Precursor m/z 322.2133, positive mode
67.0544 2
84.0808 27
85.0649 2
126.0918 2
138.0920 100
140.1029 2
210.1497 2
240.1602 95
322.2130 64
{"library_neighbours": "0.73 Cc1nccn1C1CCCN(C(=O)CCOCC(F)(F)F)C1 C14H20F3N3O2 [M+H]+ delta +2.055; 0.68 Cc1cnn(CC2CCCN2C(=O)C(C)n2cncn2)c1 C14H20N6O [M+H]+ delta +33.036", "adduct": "[M+H]+", "candidate_formulas": "C17H27N3O3 (+2.4 ppm), C16H32ClNO3 (-3.3 ppm), C11H28N7O2P (+5.6 ppm), C14H31N3O3S (-8.1 ppm), C12H25F2N7O (-8.8 ppm); 14 CHNOPSFCl formulas within 10 ppm", "formula": "C17H27N3O3", "fragments": "240.1602 C13H22NO3+, 138.0920 C8H12NO+, 84.0808 C5H10N+", "smiles": "Cc1nccn1CC1CCCN1C(=O)CCOC1CCOCC1", "name": "1-{2-[(2-methyl-1H-imidazol-1-yl)methyl]pyrrolidin-1-yl}-3-(oxan-4-yloxy)propan-1-one", "instrument": "Bruker timsTOF Pro 2", "collision_energy": "stepped 20/40/60 eV", "ccs": "166.4"}
